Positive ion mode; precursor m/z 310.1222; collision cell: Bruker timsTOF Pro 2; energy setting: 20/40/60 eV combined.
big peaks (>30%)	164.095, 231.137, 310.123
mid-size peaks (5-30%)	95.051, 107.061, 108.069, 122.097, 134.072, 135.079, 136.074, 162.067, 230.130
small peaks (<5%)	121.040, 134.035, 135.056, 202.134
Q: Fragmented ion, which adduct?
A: [M+H]+
Q: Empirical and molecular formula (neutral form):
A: C14H19N3O3S
Q: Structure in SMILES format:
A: CS(=O)(=O)C1(C(=O)Nc2cnc(C3CC3)nc2)CCCC1
